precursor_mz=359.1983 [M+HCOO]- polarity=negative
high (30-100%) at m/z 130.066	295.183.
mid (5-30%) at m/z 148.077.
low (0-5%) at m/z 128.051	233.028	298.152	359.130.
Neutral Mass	314.1994
Formula	C19H26N2O2
Fragments	295.183 C19H23N2O-; 148.077 C9H10NO-; 130.066 C9H8N-; 128.051 C9H6N-
Smiles	O=C(NCCC1=CCCCCC1)NC1c2ccccc2CC1O
Name	1-[2-(cyclohept-1-en-1-yl)ethyl]-3-[(1R,2S)-2-hydroxy-2,3-dihydro-1H-inden-1-yl]urea
Instrument	Bruker timsTOF Pro 2
Collision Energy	40 eV
Ccs	188.9
